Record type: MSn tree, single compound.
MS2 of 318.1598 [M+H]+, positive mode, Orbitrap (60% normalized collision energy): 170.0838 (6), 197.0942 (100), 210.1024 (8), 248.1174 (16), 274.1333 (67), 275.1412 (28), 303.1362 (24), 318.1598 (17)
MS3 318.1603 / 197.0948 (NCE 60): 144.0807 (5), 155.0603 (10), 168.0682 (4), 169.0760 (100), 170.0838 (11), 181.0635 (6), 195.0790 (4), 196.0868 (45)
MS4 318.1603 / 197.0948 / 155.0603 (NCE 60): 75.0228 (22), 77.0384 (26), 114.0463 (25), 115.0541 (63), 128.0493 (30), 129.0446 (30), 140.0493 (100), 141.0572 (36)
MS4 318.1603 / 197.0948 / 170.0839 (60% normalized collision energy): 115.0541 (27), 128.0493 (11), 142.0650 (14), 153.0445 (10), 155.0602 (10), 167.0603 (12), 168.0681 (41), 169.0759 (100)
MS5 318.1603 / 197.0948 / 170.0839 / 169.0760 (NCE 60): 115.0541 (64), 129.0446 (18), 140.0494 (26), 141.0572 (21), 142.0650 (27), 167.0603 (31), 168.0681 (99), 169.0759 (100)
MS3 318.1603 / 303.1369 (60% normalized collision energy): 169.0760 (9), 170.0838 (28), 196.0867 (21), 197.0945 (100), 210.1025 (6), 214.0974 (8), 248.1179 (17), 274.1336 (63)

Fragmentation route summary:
C20H20N3O+, minus C8H9O gives C12H11N3+, minus C2H4N gives C10H7N2+
C20H20N3O+, minus C8H9O gives C12H11N3+, minus CHN gives C11H10N2+, minus H gives C11H9N2+
C20H20N3O+, minus CH3 gives C19H17N3O+
Empirical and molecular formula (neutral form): C20H19N3O. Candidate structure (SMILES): COc1ccc(N2C(C)=Nc3ccc(C)c4nc(C)cc2c34)cc1.
